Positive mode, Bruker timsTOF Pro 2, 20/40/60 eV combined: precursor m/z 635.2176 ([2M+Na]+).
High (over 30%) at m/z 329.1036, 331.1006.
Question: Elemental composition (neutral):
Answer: C16H19ClN2O2
